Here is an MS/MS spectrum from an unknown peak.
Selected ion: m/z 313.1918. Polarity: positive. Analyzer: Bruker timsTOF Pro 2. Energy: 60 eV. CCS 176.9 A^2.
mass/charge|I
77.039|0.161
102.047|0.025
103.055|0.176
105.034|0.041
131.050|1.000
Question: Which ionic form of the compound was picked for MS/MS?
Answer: [M+H]+
Question: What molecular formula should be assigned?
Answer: C19H24N2O2
Question: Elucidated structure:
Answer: CC1CN(C(=O)C2CC2)CCC1NCc1cc2ccccc2o1
